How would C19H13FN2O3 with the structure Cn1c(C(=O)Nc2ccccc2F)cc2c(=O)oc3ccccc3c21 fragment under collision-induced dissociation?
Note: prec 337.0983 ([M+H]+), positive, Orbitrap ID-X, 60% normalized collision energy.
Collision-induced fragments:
226.050=1.000 C13H8NO3+
129.069=0.682
110.040=0.561 C6H5FN+
157.028=0.499
200.070=0.404 C12H10NO2+
156.080=0.335 C11H10N+
128.062=0.276
198.055=0.250 C12H8NO2+
155.073=0.113 C11H9N+
154.065=0.107 C11H8N+
138.035=0.079 C7H5FNO+
96.044=0.078
90.033=0.076 C6H4N+
83.029=0.076
155.060=0.070
